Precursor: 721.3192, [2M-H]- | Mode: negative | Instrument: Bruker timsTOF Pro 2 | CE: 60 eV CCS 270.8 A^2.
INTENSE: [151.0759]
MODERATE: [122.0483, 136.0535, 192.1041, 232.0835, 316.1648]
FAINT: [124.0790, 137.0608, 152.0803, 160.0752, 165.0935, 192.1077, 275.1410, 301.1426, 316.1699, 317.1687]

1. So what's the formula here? C18H23N3O5
2. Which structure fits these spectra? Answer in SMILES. COc1cc(OC)cc(C(C(=O)O)N2CCCC(c3nc(C)no3)C2)c1
